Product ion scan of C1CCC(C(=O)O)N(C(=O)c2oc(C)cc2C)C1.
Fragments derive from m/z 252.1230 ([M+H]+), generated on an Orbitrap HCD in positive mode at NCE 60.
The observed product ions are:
over 30%: 123.0437 [C7H7O2+]. 5 to 30%: 67.0539 [C5H7+], 65.0383 [C5H5+], 84.0805 [C5H10N+]. up to 5%: 95.0489 [C6H7O+], 41.0385 [C3H5+].
